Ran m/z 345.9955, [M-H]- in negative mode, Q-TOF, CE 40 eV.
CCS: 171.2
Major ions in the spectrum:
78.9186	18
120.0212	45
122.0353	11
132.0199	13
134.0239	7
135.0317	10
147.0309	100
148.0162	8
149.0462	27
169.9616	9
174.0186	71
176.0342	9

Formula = C13H10BrN5O2
Smiles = O=C(Cn1[nH]cc2c(=O)ncnc1-2)Nc1cccc(Br)c1
Name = N-(3-bromophenyl)-2-{4-oxo-1H,2H,4H-pyrazolo[3,4-d]pyrimidin-1-yl}acetamide
